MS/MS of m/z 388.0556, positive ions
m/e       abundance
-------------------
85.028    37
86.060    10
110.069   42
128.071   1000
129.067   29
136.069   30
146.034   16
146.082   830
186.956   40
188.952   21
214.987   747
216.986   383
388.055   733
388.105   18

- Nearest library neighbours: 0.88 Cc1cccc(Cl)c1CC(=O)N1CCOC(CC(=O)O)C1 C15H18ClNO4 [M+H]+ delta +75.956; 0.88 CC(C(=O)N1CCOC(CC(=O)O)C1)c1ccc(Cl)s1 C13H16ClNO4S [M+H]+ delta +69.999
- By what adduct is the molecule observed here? [M+H]+
- Molecular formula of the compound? C16H19BrFNO4
- Structure, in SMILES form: CC(Cc1ccc(F)c(Br)c1)C(=O)N1CCOC(CC(=O)O)C1
- Which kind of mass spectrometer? Bruker timsTOF Pro 2
- Collision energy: 20 eV
- Collision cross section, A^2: 168.4
